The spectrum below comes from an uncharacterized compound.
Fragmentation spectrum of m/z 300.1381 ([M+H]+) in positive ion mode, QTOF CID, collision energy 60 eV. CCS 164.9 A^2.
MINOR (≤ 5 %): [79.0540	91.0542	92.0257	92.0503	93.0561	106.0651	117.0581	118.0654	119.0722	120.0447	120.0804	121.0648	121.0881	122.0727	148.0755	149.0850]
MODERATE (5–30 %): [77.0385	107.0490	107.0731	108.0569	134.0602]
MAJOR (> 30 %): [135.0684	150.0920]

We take [M+H]+, so the intact neutral weighs 300.1381 - 1.0073 = 299.1308 Da.
formula_candidates=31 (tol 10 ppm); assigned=C13H21N3O3S; error=+1.5 ppm; rdbe=5
Working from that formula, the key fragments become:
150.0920 C9H12NO+, loss of C4H10N2O2S
135.0684 C8H9NO+, loss of C5H13N2O2S
134.0602 C8H8NO+, loss of C5H14N2O2S
107.0731 C7H9N+, loss of C6H13N2O3S
77.0385 C6H5+, loss of C7H17N3O3S; phenyl
Annotated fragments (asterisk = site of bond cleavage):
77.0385 *c1cccc(*)c1
Identified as 4-(3-methoxyphenyl)-N,N-dimethylpiperazine-1-sulfonamide (C13H21N3O3S); SMILES: COc1cccc(N2CCN(S(=O)(=O)N(C)C)CC2)c1
